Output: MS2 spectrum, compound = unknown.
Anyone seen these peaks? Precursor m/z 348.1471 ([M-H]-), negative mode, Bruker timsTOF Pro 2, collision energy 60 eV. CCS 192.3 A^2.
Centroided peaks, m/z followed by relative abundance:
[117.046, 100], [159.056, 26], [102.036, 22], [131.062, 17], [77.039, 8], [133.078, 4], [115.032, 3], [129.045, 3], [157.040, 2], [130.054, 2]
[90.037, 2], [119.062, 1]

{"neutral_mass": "349.1539", "precursor_ion": "C19H18N5O2-", "formula": "C19H19N5O2", "rdbe": "13", "smiles": "O=C(Cn1ncc2ccccc21)Nc1cccc(N2CCCNC2=O)c1", "name": "2-(1H-indazol-1-yl)-N-[3-(2-oxo-1,3-diazinan-1-yl)phenyl]acetamide"}
